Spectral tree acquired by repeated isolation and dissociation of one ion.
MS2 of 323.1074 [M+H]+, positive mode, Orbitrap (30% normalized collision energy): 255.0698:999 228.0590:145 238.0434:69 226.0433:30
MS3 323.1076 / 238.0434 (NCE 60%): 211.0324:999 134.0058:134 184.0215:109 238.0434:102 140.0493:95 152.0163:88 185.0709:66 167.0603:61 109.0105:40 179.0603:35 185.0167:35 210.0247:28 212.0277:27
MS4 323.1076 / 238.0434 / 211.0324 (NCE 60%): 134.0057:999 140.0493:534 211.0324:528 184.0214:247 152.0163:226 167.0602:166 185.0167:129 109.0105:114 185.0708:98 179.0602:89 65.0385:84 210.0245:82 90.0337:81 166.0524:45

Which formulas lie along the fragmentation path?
C16H15N6S+, minus C3H7N3 gives C13H8N3S+, minus CHN gives C12H7N2S+
Composition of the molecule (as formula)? C16H14N6S. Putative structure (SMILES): c1cnc2ncnc(NCC(c3ccsc3)n3cccn3)c2c1.
